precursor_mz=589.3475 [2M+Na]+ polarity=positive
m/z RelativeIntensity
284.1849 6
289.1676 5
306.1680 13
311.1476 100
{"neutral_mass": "283.1784", "formula": "C15H25NO4", "instrument": "Bruker timsTOF Pro 2", "collision_energy": "20 eV", "ccs": "242.4"}
